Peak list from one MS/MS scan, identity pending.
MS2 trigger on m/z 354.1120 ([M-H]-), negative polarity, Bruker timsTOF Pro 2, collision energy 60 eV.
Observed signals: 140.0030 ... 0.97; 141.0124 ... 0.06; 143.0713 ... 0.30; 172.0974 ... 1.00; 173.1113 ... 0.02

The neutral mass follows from [M-H]- as 354.1120 + 1.0073 = 355.1193 Da.
Of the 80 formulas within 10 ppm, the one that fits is C17H22ClNO5 (+1.8 ppm, RDBE 7).
Given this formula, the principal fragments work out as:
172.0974 C8H14NO3-, loss of C9H7ClO2
143.0713 C7H11O3-, loss of C10H10ClNO2
141.0124 C7H6ClO-, loss of C10H15NO4
140.0030 C7H5ClO-, loss of C10H16NO4
Possible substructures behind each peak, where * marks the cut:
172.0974 *NCC(C(=O)O)C1CCOCC1
143.0713 *C(C(=O)O)C1CCOCC1
141.0124 *c1cc(Cl)ccc1OC
140.0030 *c1cc(Cl)ccc1OC
Name: 3-[2-(5-chloro-2-methoxyphenyl)acetamido]-2-(oxan-4-yl)propanoic acid; Formula: C17H22ClNO5; SMILES: COc1ccc(Cl)cc1CC(=O)NCC(C(=O)O)C1CCOCC1
